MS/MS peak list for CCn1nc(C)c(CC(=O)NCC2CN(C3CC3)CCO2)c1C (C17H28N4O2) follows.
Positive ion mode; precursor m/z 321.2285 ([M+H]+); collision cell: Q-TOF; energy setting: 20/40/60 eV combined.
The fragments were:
[321.229] 100 (C17H29N4O2+)
[165.103] 8 (C9H13N2O+)
[140.108] 11 (C8H14NO+)
[137.108] 71 (C8H13N2+)
[128.108] 7 (C7H14NO+)
[109.077] 41 (C6H9N2+)
